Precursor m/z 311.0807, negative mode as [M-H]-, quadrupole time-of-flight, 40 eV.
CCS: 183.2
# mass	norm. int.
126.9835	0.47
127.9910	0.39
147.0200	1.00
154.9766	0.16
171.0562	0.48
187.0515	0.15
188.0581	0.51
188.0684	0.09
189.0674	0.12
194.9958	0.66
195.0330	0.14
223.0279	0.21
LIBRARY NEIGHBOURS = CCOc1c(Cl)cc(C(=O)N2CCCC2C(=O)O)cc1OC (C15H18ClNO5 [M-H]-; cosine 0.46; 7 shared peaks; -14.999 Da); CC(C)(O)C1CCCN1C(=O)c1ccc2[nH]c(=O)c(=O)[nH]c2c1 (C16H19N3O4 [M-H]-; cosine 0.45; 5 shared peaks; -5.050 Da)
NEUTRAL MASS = 312.0877
FORMULA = C14H17ClN2O4
FRAGMENTS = 223.0279 C10H8ClN2O2-; 194.9958 C8H4ClN2O2-; 188.0581 C10H8N2O2-; 187.0515 C10H7N2O2-; 171.0562 C10H7N2O-; 154.9766 C6H2ClNO2-; 127.9910 C5H3ClNO-; 126.9835 C5H2ClNO-
SMILES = CC(C)Oc1ncc(C(=O)N(CC(=O)O)C2CC2)cc1Cl
